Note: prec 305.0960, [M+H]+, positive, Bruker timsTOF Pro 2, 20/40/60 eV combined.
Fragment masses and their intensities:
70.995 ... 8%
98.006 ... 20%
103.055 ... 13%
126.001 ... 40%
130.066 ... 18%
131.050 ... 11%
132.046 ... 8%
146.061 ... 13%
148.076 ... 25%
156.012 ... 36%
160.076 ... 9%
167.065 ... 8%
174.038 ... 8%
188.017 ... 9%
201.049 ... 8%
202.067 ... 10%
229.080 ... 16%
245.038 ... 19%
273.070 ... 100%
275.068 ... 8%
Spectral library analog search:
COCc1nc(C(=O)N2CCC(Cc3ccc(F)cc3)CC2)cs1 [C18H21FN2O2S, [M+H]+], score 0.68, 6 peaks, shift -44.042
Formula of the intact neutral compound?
C15H16N2O3S
Major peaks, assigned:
273.070 C14H13N2O2S+, 156.012 C6H6NO2S+, 126.001 C5H4NOS+
Which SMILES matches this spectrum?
COCc1ncsc1C(=O)N1CCCc2cccc(O)c21
